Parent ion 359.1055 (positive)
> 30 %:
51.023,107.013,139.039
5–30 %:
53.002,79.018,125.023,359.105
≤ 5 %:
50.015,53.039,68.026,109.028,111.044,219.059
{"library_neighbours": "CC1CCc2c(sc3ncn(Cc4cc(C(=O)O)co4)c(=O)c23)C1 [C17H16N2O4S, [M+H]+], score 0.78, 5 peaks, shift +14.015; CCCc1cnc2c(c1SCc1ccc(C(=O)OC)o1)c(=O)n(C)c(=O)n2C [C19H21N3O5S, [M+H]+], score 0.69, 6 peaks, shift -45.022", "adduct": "[M+H]+", "formula": "C18H18N2O4S", "precursor_ion": "C18H19N2O4S+", "groups": "ester; methoxy; furan; thiophene; pyrimidine", "smiles": "COC(=O)c1coc(Cn2cnc3sc4c(c3c2=O)CCC(C)C4)c1", "instrument": "Orbitrap ID-X, MSn scans merged into one pseudo-MS2", "collision_energy": "NCE 20/30/40/60 merged"}
